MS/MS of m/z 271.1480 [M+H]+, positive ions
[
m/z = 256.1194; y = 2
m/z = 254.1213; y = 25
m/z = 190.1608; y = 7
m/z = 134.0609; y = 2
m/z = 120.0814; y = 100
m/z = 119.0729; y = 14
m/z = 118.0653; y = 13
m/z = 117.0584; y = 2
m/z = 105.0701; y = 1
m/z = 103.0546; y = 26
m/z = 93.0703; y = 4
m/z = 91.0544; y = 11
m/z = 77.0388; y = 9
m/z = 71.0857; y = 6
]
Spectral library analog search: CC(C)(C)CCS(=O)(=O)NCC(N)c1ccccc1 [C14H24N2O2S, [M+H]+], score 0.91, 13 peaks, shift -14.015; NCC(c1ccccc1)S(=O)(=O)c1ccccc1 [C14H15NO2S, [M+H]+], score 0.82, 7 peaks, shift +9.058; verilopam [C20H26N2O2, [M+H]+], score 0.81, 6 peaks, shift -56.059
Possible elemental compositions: C13H22N2O2S (+1.9 ppm), C12H24ClFO3 (+3.4 ppm), C11H24FO4P (+4.1 ppm), C10H20F2N2O4 (+6.0 ppm), C14H23O3P (+8.3 ppm); 16 CHNOPSFCl formulas within 10 ppm
What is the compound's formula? C13H22N2O2S
Formula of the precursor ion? C13H23N2O2S+
Assign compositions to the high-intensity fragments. 254.1213 C13H20NO2S+, 120.0814 C8H10N+, 119.0729 C8H9N+, 118.0653 C8H8N+, 103.0546 C8H7+
What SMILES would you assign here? CCC(C)CS(=O)(=O)NCC(N)c1ccccc1
Q: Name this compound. N-(2-amino-2-phenylethyl)-2-methylbutane-1-sulfonamide
MS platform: Bruker timsTOF Pro 2
Energy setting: stepped 20/40/60 eV
Collision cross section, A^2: 167.2
